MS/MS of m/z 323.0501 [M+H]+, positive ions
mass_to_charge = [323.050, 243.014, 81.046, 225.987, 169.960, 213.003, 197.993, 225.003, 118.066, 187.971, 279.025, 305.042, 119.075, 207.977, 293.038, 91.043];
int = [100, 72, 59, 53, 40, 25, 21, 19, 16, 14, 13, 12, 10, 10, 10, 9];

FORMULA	C13H15BrN4O
PRECURSOR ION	C13H16BrN4O+
FRAGMENTS	243.014 C9H12BrN2O+, 225.987 C9H9BrNO+, 213.003 C8H10BrN2+, 169.960 C6H5BrN+, 81.046 C4H5N2+
NAME	(2R,3S)-2-(5-bromopyridin-3-yl)-N-[(1H-pyrazol-3-yl)methyl]oxolan-3-amine
SMILES	Brc1cncc(C2OCCC2NCc2cc[nH]n2)c1
INSTRUMENT	Bruker timsTOF Pro 2
COLLISION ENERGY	stepped 20/40/60 eV
CCS	166.8
